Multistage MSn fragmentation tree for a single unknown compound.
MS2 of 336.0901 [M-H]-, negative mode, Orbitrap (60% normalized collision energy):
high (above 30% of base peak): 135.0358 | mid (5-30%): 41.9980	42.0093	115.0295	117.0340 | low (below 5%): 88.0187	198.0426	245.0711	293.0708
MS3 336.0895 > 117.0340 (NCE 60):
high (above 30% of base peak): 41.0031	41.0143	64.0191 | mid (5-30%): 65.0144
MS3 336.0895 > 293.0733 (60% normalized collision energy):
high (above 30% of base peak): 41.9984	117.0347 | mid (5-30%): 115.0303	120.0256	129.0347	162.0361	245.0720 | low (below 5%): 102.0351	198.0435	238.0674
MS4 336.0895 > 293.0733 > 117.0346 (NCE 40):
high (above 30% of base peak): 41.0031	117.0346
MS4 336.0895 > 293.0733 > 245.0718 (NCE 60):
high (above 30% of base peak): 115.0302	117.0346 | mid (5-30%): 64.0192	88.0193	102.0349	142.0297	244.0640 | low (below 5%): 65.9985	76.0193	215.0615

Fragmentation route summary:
C17H11FN5O2- -(C9H6FN5O)-> C8H5O-
Molecular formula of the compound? C17H12FN5O2. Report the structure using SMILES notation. O=C(NCc1nnnn1-c1ccc(F)cc1)c1cc2ccccc2o1.
